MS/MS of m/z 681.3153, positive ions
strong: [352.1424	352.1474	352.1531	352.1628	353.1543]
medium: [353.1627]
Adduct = [2M+Na]+
Neutral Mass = 329.1627
Formula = C19H23NO4
Rdbe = 9
Instrument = Bruker timsTOF Pro 2
Collision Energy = 20 eV
Ccs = 258.7
